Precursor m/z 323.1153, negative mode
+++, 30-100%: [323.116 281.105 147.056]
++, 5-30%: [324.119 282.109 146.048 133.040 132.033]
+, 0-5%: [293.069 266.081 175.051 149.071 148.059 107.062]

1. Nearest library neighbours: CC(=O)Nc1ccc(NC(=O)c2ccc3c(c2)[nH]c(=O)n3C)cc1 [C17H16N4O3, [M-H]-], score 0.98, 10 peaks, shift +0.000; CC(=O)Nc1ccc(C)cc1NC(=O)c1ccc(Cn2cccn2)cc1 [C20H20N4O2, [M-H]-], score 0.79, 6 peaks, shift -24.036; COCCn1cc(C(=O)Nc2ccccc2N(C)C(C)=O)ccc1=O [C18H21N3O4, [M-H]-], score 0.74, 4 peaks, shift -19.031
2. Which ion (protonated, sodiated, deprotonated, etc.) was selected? [M-H]-
3. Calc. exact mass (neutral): 324.1222
4. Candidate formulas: C17H16N4O3 (+1.0 ppm), C9H17F5N4O3 (+1.5 ppm), C16H20O7 (+5.2 ppm); 51 CHNOPSFCl formulas within 10 ppm
5. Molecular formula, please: C17H16N4O3
6. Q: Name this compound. N-(3-acetamidophenyl)-1-methyl-2-oxo-2,3-dihydro-1H-1,3-benzodiazole-5-carboxamide
7. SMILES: CC(=O)Nc1cccc(NC(=O)c2ccc3c(c2)[nH]c(=O)n3C)c1
8. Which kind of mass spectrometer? Bruker timsTOF Pro 2
9. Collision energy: stepped 20/40/60 eV
10. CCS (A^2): 187.7
